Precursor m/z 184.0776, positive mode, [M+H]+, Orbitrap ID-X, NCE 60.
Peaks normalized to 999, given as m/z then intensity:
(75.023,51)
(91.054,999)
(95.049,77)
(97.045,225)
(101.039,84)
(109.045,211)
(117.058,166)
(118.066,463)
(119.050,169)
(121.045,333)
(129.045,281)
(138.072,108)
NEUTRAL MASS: 183.0696
PRECURSOR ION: C9H11FNO2+
FRAGMENTS: 121.045 C8H6F+; 118.066 C8H8N+; 91.054 C7H7+
DIAGNOSTIC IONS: 109.045 = fluorobenzyl, 91.054 = benzyl/tropylium
FORMULA: C9H10FNO2
RDBE: 5
GROUPS: carboxylic acid, primary amine, benzene ring, aryl fluoride
SMILES: NC(Cc1ccc(F)cc1)C(=O)O
NAME: p-FLUOROPHENYLALANINE
